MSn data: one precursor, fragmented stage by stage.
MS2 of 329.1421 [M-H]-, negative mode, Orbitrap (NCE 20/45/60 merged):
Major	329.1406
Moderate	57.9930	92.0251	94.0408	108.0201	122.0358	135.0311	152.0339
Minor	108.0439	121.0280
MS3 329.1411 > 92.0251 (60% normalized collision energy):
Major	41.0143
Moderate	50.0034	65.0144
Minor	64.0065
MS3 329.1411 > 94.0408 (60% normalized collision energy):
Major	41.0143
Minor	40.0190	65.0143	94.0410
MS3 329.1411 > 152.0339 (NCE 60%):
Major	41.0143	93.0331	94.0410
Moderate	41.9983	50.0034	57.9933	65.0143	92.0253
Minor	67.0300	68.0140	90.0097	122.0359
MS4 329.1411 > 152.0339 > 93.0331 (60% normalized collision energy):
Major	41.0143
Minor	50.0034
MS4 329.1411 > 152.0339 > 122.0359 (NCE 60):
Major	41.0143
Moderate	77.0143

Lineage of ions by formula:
C17H18FN4O2- -(C13H16FNO2)-> C4H2N3-
C17H18FN4O2- -(C13H14FNO2)-> C4H4N3-
C17H18FN4O2- -(C12H14F)-> C5H4N4O2- -(CHNO2)-> C4H3N3-
C17H18FN4O2- -(C12H14F)-> C5H4N4O2- -(NO)-> C5H4N3O-
- Which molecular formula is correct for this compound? C17H19FN4O2
- Compound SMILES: O=C(NO)c1cnc(NC2(c3cccc(F)c3)CCCCC2)nc1
